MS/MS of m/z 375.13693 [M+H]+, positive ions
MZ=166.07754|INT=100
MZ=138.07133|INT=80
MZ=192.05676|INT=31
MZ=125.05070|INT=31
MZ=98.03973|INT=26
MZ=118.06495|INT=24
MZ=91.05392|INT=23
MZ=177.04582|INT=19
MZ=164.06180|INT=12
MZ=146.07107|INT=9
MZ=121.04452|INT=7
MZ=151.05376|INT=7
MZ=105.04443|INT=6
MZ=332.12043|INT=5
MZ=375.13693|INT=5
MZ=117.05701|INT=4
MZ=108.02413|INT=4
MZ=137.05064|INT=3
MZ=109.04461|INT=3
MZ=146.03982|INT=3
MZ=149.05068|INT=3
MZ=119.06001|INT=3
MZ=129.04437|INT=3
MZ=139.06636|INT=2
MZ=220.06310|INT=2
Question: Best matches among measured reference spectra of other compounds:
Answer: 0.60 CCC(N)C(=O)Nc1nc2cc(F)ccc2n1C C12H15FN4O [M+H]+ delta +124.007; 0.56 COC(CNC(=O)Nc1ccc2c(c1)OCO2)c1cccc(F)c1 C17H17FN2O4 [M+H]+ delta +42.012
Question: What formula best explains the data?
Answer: C17H16F2N6O2
Question: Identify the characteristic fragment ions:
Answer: 109.04461 = fluorobenzyl, 91.05392 = benzyl/tropylium
Question: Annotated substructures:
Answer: alcohol, urea, benzene ring, aryl fluoride
Question: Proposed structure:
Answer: Cc1nnnn1-c1cc(NC(=O)NCC(O)c2ccc(F)cc2)ccc1F
Question: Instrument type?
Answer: Orbitrap ID-X
Question: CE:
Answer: stepped or merged NCE 20/30/60
